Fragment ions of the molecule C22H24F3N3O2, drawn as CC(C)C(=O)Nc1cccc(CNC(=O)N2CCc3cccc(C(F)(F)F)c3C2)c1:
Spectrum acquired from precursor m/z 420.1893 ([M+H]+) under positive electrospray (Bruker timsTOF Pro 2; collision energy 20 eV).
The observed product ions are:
tall (> 30 %): 202.0845 [C10H11F3N+]
medium (5–30 %): 176.1074 [C11H14NO+],377.1840,420.1898 [C22H25F3N3O2+]
short (≤ 5 %): 228.0634 [C11H9F3NO+]
